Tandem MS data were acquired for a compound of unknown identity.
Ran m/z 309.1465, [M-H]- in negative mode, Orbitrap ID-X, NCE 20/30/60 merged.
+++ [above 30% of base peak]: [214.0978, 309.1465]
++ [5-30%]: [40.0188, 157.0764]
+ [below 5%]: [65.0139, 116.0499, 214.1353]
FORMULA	C16H18N6O
SMILES	Cc1ccc(-c2cc(C(=O)N(C)Cc3n[nH]c(C)n3)[nH]n2)cc1
